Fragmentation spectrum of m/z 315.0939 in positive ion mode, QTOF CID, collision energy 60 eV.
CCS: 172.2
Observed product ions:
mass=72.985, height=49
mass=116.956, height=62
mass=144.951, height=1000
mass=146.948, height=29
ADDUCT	[M+H]+
FORMULA	C14H19ClN2O2S
SMILES	CC(C)CC1C(=O)NCCCN1C(=O)c1cc(Cl)cs1
